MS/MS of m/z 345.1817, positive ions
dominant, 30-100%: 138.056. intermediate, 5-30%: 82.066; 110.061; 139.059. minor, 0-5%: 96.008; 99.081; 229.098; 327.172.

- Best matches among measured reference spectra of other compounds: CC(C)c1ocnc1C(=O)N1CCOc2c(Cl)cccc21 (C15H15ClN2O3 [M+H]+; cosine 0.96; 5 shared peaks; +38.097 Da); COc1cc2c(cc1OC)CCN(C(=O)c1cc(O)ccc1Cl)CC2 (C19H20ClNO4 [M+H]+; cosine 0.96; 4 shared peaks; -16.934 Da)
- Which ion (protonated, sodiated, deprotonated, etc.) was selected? [M+H]+
- Candidate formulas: C19H24N2O4 (+2.4 ppm), C17H29FN2S2 (-3.5 ppm), C16H25F5O2 (-8.9 ppm); 52 CHNOPSFCl formulas within 10 ppm
- Assigned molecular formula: C19H24N2O4
- What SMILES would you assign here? CC(C)c1ocnc1C(=O)Nc1ccc(OCC2CCOCC2)cc1
- MS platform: Bruker timsTOF Pro 2
- Which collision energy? 40 eV
- CCS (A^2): 196.3
